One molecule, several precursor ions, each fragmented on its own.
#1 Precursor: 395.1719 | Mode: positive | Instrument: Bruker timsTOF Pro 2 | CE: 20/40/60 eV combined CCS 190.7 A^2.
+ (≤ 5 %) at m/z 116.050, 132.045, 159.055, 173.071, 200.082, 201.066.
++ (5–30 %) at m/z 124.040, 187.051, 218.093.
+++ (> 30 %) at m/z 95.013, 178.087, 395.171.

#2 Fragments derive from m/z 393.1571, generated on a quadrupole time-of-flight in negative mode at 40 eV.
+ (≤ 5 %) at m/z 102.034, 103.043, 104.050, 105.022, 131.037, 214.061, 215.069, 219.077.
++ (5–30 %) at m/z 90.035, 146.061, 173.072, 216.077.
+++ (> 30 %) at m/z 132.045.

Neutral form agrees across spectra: 394.1646 from 395.1719 as [M+H]+; 394.1644 from 393.1571 as [M-H]-.
formula: C21H22N4O4
fragments: from the [M-H]- precursor, 216.077 C11H10N3O2-, 173.072 C10H9N2O-, 146.061 C9H8NO-, 132.045 C8H6NO-, 90.035 C6H4N-
smiles: Cc1noc2nc(C3CC3)cc(C(=O)NC3CCN(C(=O)c4ccco4)CC3)c12
